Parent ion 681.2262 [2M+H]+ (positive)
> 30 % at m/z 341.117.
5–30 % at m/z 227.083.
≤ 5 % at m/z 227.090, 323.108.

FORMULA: C15H20N2O5S
PRECURSOR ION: C30H41N4O10S2+
FRAGMENTS: 227.083 C13H11N2O2+
SMILES: Cc1ccc(NC(=O)C(C)(C)C(=O)O)cc1N1CCCS1(=O)=O
NAME: 2-{[3-(1,1-dioxo-1lambda6,2-thiazolidin-2-yl)-4-methylphenyl]carbamoyl}-2,2-dimethylacetic acid
INSTRUMENT: Bruker timsTOF Pro 2
COLLISION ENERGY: 20 eV
CCS: 237.0
